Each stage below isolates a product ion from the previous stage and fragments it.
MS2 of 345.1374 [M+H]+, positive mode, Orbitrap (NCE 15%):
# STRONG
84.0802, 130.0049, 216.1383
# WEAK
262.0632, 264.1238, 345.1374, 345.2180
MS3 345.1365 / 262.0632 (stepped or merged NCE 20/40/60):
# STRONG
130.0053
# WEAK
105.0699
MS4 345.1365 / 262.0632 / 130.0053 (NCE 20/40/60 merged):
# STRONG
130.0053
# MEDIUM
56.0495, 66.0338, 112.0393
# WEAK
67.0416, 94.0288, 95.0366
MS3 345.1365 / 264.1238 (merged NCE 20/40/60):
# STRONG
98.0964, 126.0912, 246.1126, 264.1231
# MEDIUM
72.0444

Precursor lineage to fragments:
C19H22ClN2O2+, minus C2H6ClO gives C17H16N2O+
Q: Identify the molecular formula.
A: C19H21ClN2O2
Q: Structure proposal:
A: c1cc(OC2CCN(C(=O)CCc3ccccc3)CC2)c(Cl)cn1
